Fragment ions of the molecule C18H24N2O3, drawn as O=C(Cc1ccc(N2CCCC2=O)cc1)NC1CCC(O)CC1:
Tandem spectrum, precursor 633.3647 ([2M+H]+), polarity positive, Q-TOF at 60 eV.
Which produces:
s, >30%: 98.0970,174.0917,202.0864,219.1125,299.1753
m, 5-30%: 81.0698
Ion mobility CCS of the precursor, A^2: 257.8
